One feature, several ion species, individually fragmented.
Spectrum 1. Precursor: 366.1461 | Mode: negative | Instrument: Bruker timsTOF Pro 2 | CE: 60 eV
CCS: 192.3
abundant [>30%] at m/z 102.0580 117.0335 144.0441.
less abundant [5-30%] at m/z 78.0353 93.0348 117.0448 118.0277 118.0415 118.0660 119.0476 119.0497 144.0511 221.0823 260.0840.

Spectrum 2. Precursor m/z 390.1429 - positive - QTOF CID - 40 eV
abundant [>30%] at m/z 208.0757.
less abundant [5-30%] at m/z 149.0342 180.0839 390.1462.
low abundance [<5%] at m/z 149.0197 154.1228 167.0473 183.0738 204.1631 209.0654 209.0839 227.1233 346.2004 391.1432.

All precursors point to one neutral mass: 367.1534 from 366.1461 as [M-H]-; 367.1537 from 390.1429 as [M+Na]+.
Question: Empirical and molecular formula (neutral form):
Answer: C20H21N3O4
Question: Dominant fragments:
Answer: from the [M+Na]+ precursor, 208.0757 C14H10NO+; 183.0738 C6H12N2NaO3+; 149.0197 C6H6NaO3+
Question: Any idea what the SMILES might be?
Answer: COCC(=O)N(C)CC(=O)NC(c1cccnc1)c1cc2ccccc2o1
Question: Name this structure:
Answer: N-({[(1-benzofuran-2-yl)(pyridin-3-yl)methyl]carbamoyl}methyl)-2-methoxy-N-methylacetamide
